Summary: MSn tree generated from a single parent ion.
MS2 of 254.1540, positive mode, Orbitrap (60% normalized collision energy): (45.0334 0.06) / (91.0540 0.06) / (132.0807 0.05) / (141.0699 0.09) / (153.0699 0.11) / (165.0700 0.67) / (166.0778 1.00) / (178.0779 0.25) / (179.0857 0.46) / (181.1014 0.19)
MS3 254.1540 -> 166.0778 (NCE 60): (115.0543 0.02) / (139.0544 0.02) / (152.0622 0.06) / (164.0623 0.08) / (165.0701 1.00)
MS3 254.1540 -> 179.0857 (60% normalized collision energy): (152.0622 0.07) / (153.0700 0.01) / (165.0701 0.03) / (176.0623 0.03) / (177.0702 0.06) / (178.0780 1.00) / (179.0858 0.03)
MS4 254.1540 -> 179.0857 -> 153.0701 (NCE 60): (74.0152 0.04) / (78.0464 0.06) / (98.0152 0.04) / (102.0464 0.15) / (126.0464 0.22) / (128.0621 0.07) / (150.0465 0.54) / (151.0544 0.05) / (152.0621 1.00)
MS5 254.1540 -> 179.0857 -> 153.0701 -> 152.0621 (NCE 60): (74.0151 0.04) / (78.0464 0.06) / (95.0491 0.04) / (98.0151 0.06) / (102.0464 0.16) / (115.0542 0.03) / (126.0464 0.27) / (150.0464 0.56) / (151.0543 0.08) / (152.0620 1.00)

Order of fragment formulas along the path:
C17H20NO+ -(C4H10NO)-> C13H10+
C17H20NO+ -(C3H9NO)-> C14H11+ -(C2H2)-> C12H9+ -(H)-> C12H8+
Question: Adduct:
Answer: [M+H]+
Question: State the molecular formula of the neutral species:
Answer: C17H19NO
Question: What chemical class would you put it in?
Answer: Organic nitrogen compounds > Organonitrogen compounds > Amines
Question: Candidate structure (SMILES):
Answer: CN1CCOC(c2ccccc2)c2ccccc2C1
Question: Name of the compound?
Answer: Nefopam
